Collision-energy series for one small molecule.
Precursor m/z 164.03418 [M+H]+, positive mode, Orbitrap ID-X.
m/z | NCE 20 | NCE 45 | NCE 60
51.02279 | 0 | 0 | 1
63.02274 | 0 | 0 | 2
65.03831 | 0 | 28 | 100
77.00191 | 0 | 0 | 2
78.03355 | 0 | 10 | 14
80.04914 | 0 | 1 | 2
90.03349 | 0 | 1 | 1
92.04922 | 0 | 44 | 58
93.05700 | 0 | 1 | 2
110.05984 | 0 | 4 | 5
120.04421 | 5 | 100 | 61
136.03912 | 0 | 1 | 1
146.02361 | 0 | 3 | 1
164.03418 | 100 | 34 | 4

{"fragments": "120.04421 C7H6NO+; 92.04922 C6H6N+", "formula": "C8H5NO3", "smiles": "O=C(O)c1cc2cnccc2o1"}
